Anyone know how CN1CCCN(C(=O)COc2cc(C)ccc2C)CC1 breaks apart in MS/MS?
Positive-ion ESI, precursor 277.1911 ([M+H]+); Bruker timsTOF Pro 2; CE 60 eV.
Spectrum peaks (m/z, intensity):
Product m/z,int,annotation
68.0493,6,C4H6N+
70.0655,38,C4H8N+
72.0810,7,C4H10N+
77.0387,77,C6H5+
79.0543,67,C6H7+
81.0569,7,C5H7N+
82.0652,19,C5H8N+
83.0606,6,C4H7N2+
84.0807,16,C5H10N+
85.0522,8,C4H7NO+
87.0919,4,C4H11N2+
91.0545,30,C7H7+
96.0808,42,C6H10N+
99.0678,10,C5H9NO+
99.0919,5,C5H11N2+
103.0543,45,C8H7+
105.0702,100,C8H9+
107.0856,6,C8H11+
119.0859,5,C9H11+
135.0813,16,C9H11O+
Ion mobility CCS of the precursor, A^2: 158.7
